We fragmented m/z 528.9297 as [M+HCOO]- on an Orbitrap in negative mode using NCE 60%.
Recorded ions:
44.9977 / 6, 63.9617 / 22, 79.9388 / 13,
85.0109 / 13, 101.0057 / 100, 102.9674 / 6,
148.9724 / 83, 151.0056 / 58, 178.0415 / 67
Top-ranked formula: C18H14BrClN2O3S2. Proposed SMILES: O=S1(=O)CC2SC(=NC(=O)c3ccc(Br)cc3)N(c3ccc(Cl)cc3)C2C1.
